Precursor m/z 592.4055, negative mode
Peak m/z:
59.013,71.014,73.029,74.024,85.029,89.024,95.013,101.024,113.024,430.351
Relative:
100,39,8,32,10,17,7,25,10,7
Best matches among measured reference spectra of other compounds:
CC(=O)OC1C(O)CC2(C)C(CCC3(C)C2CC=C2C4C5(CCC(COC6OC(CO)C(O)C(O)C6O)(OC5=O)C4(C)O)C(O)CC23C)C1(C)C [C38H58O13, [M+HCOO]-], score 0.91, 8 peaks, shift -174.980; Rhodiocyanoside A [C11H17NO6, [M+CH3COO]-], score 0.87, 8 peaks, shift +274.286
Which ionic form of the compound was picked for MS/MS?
[M-H]-
Exact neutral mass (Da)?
593.4139
Candidate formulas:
C30H59NO10 (-1.9 ppm), C29H58Cl2FN7 (+2.2 ppm), C30H61FN3O3PS (-4.6 ppm); 53 CHNOPSFCl formulas within 5 ppm
Which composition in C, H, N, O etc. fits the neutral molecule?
C30H59NO10
Which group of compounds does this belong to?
Lipids and lipid-like molecules > Fatty Acyls > Fatty acyl glycosides
Identify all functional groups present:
carboxylic acid, alcohol, secondary amine, glycoside, long alkyl chain
Propose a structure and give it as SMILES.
CC(O)C(CCCCCCCCCCCCCCCCC(O)C(C)NCC(=O)O)OC1OC(CO)C(O)C(O)C1O
MS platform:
Orbitrap ID-X
Collision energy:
60% (normalized)
